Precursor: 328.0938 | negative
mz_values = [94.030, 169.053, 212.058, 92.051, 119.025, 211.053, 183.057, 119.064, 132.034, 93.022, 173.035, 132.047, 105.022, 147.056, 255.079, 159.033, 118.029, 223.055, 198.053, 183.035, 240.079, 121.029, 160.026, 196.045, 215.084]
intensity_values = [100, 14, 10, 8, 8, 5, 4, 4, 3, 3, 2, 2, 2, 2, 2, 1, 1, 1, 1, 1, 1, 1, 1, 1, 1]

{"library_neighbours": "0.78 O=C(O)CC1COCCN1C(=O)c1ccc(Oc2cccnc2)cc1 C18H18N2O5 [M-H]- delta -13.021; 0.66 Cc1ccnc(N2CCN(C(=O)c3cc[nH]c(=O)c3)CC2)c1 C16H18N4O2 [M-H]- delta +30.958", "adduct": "[M-H]-", "formula": "C16H15N3O5", "groups": "carboxylic acid, amide, methoxy, benzene ring, pyridine", "smiles": "c1cc(NC(=O)c2cc(OC)ccn2)ccc1C(=O)NCC(=O)O", "instrument": "Bruker timsTOF Pro 2", "collision_energy": "60 eV", "ccs": "195.7"}
